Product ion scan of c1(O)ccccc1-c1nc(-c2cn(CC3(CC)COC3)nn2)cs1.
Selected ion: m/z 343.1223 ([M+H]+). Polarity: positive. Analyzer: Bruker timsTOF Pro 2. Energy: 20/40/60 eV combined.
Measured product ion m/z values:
strong (>30%): 112.022 120.045 137.008 190.033 231.059 258.095 268.076 285.106 286.094 297.106 315.117 343.123
Ion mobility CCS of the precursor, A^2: 185.0
